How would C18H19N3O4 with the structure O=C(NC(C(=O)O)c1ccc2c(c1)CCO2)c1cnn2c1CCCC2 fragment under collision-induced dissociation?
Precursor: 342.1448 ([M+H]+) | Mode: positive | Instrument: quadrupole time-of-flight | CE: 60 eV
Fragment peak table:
[91.055,10.3%] = C7H7+; [93.071,15.7%] = C7H9+; [103.055,7.1%] = C8H7+; [121.040,11.1%] = C6H5N2O+
[121.065,10.6%] = C8H9O+; [149.059,35.2%] = C9H9O2+; [149.072,100.0%] = C8H9N2O+; [178.058,11.0%]
